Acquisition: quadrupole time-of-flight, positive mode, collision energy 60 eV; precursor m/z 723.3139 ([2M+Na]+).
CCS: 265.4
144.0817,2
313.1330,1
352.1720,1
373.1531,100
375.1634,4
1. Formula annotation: C21H22N2O3
2. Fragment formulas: 373.1531 C21H22N2NaO3+
3. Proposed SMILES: CC(=O)OCCc1cccc(NC(=O)Cc2c[nH]c3cccc(C)c23)c1
